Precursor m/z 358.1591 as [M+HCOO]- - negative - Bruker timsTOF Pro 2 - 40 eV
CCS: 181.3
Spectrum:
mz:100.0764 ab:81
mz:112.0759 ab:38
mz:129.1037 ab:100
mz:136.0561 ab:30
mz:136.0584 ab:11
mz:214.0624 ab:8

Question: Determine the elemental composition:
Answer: C15H21F2N3O2
Question: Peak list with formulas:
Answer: 129.1037 C6H13N2O-, 112.0759 C6H10NO-, 100.0764 C5H10NO-
Question: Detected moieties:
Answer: amide, urea, benzene ring, aryl fluoride
Question: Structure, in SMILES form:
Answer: CC(C)NC(=O)CCNC(=O)NCCc1ccc(F)cc1F
Question: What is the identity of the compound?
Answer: 3-({[2-(2,4-difluorophenyl)ethyl]carbamoyl}amino)-N-(propan-2-yl)propanamide
